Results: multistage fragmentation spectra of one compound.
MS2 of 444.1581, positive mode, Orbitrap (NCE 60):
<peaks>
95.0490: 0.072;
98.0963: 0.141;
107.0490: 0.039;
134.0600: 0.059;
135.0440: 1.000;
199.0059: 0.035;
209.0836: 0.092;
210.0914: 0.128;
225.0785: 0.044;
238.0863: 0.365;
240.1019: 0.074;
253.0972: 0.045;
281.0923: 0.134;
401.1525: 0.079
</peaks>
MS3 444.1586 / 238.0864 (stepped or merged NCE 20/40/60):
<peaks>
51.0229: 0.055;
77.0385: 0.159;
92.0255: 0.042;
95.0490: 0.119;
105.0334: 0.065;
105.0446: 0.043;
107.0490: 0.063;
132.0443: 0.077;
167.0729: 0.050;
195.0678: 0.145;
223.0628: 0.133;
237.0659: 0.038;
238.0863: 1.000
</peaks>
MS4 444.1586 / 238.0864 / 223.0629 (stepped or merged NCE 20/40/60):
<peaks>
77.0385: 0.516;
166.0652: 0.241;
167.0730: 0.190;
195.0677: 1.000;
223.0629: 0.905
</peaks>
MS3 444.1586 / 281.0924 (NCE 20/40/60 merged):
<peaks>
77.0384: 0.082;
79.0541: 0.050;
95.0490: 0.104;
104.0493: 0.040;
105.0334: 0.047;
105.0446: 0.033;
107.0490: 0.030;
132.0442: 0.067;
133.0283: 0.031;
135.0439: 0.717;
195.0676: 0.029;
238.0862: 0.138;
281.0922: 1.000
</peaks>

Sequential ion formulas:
C22H26N3O5S+, minus C6H13NO2S gives C16H13N2O3+
{"adduct": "[M+H]+", "formula": "C22H25N3O5S", "name": "1-{2-METHOXY-5-[5-(2-METHOXYPHENYL)-1,3,4-OXADIAZOL-2-YL]BENZENESULFONYL}AZEPANE", "smiles": "COc1ccccc1-c1nnc(-c2ccc(OC)c(S(=O)(=O)N3CCCCCC3)c2)o1"}
